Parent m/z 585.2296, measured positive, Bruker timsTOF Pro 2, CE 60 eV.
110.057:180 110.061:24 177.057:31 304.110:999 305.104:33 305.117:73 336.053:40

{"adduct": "[2M+Na]+", "neutral_mass": "281.1198", "formula": "C13H19N3O2S", "rdbe": "6", "groups": "alcohol, urea, pyrrolidine, thiazole", "smiles": "CC1CCc2nc(NC(=O)N3CCC(O)C3)sc2C1"}
